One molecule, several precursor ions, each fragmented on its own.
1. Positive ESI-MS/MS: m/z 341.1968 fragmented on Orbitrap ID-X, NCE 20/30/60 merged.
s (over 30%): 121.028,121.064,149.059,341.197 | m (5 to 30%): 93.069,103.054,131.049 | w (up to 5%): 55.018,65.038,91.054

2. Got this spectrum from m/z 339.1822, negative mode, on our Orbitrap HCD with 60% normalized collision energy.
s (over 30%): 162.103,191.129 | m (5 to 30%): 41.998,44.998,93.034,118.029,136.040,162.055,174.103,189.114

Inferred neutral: 340.1895 from 341.1968 as [M+H]+; 340.1895 from 339.1822 as [M-H]-
formula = C19H24N4O2
fragments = from the [M+H]+ precursor, 149.059 C9H9O2+; 131.049 C9H7O+; 121.064 C8H9O+; 121.028 C7H5O2+; 93.069 C7H9+
name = 4-(5-CYCLOPROPYL-4H-1,2,4-TRIAZOL-3-YL)-1-(2-ETHOXYBENZOYL)PIPERIDINE
smiles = CCOc1ccccc1C(=O)N1CCC(c2nc(C3CC3)n[nH]2)CC1
